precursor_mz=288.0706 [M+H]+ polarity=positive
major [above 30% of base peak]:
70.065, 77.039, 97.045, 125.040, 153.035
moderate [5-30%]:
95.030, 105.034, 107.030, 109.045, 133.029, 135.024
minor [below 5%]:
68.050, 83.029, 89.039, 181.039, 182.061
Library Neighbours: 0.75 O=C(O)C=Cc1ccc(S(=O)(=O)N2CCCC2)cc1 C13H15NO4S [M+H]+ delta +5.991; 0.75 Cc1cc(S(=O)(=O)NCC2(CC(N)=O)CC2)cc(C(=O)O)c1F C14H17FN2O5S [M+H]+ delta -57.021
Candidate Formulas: C12H14FNO4S (+2.0 ppm), C15H13NO3S (+6.0 ppm), C10H17ClF2NO2P (-7.1 ppm), C10H14ClN5OS (+8.9 ppm); 36 CHNOPSFCl formulas within 10 ppm
Formula: C12H14FNO4S
Name: 2-fluoro-4-methyl-5-(pyrrolidine-1-sulfonyl)benzoic acid
Smiles: Cc1cc(F)c(C(=O)O)cc1S(=O)(=O)N1CCCC1
Instrument: Bruker timsTOF Pro 2
Collision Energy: 40 eV
Ccs: 160.0
